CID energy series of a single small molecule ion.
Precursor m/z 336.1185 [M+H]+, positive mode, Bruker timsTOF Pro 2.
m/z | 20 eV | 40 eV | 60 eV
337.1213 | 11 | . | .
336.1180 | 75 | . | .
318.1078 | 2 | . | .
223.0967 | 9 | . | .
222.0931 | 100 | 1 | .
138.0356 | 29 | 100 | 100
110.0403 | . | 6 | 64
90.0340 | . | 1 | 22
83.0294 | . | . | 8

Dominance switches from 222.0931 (C12H13FNO2+) to 138.0356 (C7H5FNO+) across the collision energy range.
FRAGMENTS	222.0931 C12H13FNO2+, 138.0356 C7H5FNO+, 110.0403 C6H5FN+, 90.0340 C6H4N+
FORMULA	C16H18FN3O2S
SMILES	Cc1csc(NC(=O)c2ccc(NC(=O)CC(C)C)c(F)c2)n1
NAME	3-fluoro-N-(4-methyl-1,3-thiazol-2-yl)-4-(3-methylbutanamido)benzamide
